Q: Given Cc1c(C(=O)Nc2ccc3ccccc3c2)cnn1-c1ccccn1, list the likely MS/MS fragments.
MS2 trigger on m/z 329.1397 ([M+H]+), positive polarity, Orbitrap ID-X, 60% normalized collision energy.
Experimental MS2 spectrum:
m/z          intensity
-------------------------
42.0336      3
78.0335      4
96.0439      38
131.0600     5
145.0393     22
186.0660     100
